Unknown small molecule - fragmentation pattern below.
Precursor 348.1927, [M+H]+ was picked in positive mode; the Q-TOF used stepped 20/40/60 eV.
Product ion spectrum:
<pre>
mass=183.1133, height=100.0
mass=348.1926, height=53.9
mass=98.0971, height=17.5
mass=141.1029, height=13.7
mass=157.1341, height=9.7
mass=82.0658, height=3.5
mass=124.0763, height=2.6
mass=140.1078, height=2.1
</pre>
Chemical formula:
C18H25N3O4
Annotation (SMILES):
c1cccc2c1OC(CNC(=O)N1CCC(CNC(C)=O)CC1)CO2
Structure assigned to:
N-[(2,3-dihydro-1,4-benzodioxin-2-yl)methyl]-4-(acetamidomethyl)piperidine-1-carboxamide
